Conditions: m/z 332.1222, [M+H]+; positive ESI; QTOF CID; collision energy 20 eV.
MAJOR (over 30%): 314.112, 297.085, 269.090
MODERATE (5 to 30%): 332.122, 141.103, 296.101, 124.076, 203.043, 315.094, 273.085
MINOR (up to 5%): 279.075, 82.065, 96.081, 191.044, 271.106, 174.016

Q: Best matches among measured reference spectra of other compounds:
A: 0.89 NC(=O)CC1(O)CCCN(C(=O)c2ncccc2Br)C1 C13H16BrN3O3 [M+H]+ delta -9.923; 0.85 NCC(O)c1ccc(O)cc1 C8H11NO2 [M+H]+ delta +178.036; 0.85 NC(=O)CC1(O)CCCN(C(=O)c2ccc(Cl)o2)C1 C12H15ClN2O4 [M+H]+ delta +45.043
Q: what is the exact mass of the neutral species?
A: 331.1144
Q: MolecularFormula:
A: C14H16F3N3O3
Q: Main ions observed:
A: 314.112 C14H15F3N3O2+; 297.085 C14H12F3N2O2+; 296.101 C14H13F3N3O+; 269.090 C13H12F3N2O+; 141.103 C7H13N2O+
Q: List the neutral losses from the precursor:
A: H2O (water) to 314.112; H4O2 (two waters) to 296.101
Q: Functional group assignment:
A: amide; alcohol; pyridine; piperidine; trifluoromethyl
Q: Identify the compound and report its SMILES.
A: c1(C(=O)N2CCCC(O)(CC(N)=O)C2)cccc(C(F)(F)F)n1
